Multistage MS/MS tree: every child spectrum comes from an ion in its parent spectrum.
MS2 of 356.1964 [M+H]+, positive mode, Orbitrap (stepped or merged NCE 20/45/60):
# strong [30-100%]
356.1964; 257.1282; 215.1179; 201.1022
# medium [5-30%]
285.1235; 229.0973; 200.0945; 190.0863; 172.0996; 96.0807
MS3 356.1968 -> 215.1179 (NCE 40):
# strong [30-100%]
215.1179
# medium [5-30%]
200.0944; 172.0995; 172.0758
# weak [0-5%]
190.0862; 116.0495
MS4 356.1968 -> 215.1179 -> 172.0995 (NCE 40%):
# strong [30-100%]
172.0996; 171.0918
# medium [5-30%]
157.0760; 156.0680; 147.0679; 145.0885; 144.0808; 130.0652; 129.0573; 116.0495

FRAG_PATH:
C20H26N3O3+ -(C7H11NO2)-> C13H15N2O+ -(C2H3O)-> C11H12N2+
What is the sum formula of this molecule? C20H25N3O3. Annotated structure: C1COC(C(=O)N2CCCC2)CN1c1cc(C)c2ccc(OC)cc2n1.
